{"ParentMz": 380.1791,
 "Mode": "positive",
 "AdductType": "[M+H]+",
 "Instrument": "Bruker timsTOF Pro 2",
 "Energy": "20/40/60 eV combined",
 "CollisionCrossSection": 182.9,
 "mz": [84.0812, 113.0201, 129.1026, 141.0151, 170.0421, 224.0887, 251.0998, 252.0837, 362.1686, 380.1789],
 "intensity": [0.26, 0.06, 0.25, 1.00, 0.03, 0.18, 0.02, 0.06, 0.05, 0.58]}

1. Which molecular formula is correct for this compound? C19H23F2N3O3
2. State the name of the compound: 1-(2,4-difluorobenzoyl)-N-(2-oxoazepan-3-yl)piperidine-4-carboxamide
3. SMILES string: O=C(NC1CCCCNC1=O)C1CCN(C(=O)c2ccc(F)cc2F)CC1
